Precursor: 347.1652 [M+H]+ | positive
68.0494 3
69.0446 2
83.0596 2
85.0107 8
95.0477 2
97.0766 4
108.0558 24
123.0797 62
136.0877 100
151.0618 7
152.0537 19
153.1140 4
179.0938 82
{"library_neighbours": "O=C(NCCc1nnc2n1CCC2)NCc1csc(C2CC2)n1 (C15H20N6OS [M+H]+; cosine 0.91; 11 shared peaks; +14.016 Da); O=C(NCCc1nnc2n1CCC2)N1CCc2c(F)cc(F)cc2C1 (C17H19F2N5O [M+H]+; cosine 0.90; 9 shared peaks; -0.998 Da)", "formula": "C16H22N6OS", "smiles": "CC(NC(=O)NCCc1nnc2n1CCC2)c1csc(C2CC2)n1", "instrument": "Bruker timsTOF Pro 2", "collision_energy": "60 eV", "ccs": "184.2"}
